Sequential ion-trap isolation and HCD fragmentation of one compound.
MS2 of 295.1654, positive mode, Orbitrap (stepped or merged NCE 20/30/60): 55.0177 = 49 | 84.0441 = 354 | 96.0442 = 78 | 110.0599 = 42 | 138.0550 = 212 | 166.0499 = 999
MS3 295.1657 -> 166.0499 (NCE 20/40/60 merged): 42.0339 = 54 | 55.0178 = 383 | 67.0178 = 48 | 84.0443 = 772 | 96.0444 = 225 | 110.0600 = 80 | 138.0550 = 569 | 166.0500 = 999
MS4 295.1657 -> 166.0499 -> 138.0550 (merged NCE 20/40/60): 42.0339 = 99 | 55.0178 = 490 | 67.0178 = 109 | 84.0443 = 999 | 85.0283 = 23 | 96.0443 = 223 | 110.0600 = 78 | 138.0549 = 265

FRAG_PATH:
C15H23N2O4+ -(C7H15NO)-> C8H8NO3+ -(CO)-> C7H8NO2+
Which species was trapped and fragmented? [M+H]+. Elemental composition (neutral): C15H22N2O4. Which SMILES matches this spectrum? CCC1(NC(=O)Cn2c(C)cc(O)cc2=O)CCOCC1.
